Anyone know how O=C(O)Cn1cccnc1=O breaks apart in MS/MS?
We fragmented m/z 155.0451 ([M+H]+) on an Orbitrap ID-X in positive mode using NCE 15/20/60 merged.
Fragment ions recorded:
strong (>30%): 109.0395 [C5H5N2O+] 155.0451 [C6H7N2O3+]
medium (5-30%): 54.0336 69.0080 82.0284 97.0394 [C4H5N2O+] 137.0345 [C6H5N2O2+]
weak (<5%): 42.0337 56.0128 81.0444 [C4H5N2+] 98.0235
